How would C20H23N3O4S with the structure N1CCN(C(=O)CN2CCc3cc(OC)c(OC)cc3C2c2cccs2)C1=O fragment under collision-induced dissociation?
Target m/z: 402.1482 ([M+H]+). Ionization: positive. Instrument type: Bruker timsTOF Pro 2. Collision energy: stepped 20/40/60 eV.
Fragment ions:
strong (>30%): 97.011 [C5H5S+] 99.056 [C4H7N2O+] 127.051 [C5H7N2O2+] 402.149 [C20H24N3O4S+]
medium (5-30%): 156.077 [C6H10N3O2+] 176.073 190.087 [C11H12NO2+] 191.094 [C11H13NO2+] 192.102 [C11H14NO2+] 259.079 [C15H15O2S+] 305.136 318.144 [C16H20N3O4+]
Ion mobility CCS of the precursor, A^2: 196.1
